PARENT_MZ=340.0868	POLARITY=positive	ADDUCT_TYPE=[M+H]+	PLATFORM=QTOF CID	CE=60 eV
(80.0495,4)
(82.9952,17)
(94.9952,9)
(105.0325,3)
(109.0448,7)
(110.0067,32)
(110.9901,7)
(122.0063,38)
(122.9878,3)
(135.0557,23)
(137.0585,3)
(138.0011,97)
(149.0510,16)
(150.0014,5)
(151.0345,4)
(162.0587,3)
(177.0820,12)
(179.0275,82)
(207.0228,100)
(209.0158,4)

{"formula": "C16H13N5O2S", "name": "N-(1H-1,3-benzodiazol-2-yl)-3,5-dimethyl-4-oxo-3H,4H-thieno[2,3-d]pyrimidine-6-carboxamide", "smiles": "c1nc2sc(C(=O)Nc3nc4ccccc4[nH]3)c(C)c2c(=O)n1C"}
